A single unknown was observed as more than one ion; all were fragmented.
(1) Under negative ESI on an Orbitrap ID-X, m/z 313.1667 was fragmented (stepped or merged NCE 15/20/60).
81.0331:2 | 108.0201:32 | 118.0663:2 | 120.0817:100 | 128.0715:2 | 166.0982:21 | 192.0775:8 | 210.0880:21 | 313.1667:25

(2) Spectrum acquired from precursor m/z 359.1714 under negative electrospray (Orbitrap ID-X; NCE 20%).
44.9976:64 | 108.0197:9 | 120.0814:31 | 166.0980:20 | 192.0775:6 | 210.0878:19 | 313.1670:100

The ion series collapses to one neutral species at 314.1740 from 313.1667 as [M-H]-, 314.1732 from 359.1714 as [M+HCOO]-.
Q: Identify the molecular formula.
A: C17H22N4O2
Q: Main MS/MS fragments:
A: from the [M+HCOO]- precursor, 313.1670 C17H21N4O2-; 192.0775 C9H10N3O2-; 166.0980 C8H12N3O-; 120.0814 C8H10N-; 108.0197 C4H2N3O-
Q: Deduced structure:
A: Cc1ccc(NC(=O)Nc2cnn(C3CCOCC3)c2)cc1C
